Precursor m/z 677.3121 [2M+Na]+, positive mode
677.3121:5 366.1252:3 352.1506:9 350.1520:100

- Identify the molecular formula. C15H25N3O3S
- Assign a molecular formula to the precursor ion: C30H50N6NaO6S2+
- Which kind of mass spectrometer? Bruker timsTOF Pro 2
- Collision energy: 20 eV
- CCS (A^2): 265.1
